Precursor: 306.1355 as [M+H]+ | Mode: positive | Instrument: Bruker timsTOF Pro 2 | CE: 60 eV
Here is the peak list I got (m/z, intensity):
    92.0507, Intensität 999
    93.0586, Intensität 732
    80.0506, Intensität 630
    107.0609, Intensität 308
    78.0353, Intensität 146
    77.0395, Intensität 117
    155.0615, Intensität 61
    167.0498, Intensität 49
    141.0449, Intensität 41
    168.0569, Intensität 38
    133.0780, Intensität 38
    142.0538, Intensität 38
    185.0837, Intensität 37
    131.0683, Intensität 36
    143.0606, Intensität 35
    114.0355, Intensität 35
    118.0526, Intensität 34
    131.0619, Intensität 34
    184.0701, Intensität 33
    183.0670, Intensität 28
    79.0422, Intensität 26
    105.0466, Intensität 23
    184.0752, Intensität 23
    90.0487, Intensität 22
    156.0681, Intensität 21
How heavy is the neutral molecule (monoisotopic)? 305.1277
Precursor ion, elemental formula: C17H16N5O+
Annotate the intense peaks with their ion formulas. 185.0837 C10H9N4+; 168.0569 C10H6N3+; 107.0609 C6H7N2+; 93.0586 C6H7N+; 92.0507 C6H6N+; 80.0506 C5H6N+; 78.0353 C5H4N+; 77.0395 C6H5+
Note: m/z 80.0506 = C5H6N+
m/z 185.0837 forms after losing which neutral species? C7H7NO
Are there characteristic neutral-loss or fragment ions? 77.0395 = phenyl
Proposed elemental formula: C17H15N5O
Rings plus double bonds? 13
Detected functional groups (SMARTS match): amide, aniline nitrogen, benzene ring, pyridine
Top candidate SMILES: O=C(Nc1ccccc1)c1ccc(NCc2ccncc2)nn1
